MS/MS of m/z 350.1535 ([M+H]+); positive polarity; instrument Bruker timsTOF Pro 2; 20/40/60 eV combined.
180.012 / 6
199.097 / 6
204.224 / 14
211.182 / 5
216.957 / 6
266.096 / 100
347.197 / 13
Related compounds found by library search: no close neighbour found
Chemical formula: C17H23N3O3S
State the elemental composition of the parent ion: C17H24N3O3S+
Give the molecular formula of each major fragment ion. 266.096 C12H16N3O2S+; 180.012 C8H6NO2S+
Any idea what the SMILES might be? CCC(C)C(=O)N1CSCC1C(=O)Nc1ccc(C(=O)NC)cc1
